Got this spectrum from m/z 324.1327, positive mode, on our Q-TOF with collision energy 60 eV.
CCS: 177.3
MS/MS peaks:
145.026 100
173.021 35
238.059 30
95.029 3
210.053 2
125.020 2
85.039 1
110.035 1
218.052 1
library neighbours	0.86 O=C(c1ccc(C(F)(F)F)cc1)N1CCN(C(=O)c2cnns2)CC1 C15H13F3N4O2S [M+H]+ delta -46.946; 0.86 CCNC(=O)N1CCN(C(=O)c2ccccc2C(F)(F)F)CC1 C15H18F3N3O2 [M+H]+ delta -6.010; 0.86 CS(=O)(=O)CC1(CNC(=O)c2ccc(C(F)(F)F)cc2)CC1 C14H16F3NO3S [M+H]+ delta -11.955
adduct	[M+H]+
neutral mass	323.1245
formula	C16H16F3N3O
precursor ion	C16H17F3N3O+
smiles	C1CCCC1n1nccc1NC(=O)c1ccc(C(F)(F)F)cc1
